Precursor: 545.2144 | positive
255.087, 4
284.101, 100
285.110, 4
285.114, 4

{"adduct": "[2M+Na]+", "formula": "C13H15N3O3", "instrument": "Bruker timsTOF Pro 2", "collision_energy": "stepped 20/40/60 eV", "ccs": "239.4"}
